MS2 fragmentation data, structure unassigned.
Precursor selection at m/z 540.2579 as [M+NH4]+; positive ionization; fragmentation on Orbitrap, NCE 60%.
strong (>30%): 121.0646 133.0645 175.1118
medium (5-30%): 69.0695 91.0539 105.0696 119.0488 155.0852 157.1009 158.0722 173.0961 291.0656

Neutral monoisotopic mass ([M+NH4]+): 540.2579 - 18.0338 = 522.2241 Da
The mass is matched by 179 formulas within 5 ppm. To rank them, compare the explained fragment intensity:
C27H26N10O2 +0.1 ppm, 100%
C31H35FO4S +0.1 ppm, 100%
C30H34O8 -2.5 ppm, 100%
Tied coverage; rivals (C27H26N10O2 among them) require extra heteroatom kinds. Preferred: C30H34O8, -2.5 ppm, RDBE 14.
Fragments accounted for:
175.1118 C12H15O+, loss of C18H23NO7
173.0961 C12H13O+, loss of C18H25NO7
157.1009 C12H13+, loss of C18H25NO8
155.0852 C12H11+, loss of C18H27NO8
133.0645 C9H9O+, loss of C21H29NO7
121.0646 C8H9O+, loss of C22H29NO7
119.0488 C8H7O+, loss of C22H31NO7
91.0539 C7H7+, loss of C23H31NO8; benzyl/tropylium
69.0695 C5H9+, loss of C25H29NO8; prenyl cation
Match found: C30H34O8 / COC(=O)C1(Cc2ccc(O)c(CC=C(C)C)c2)OC(=O)C(OC)=C1c1cc(O)c(O)c(CC=C(C)C)c1
Chemical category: Benzenoids > Phenols > Benzenediols
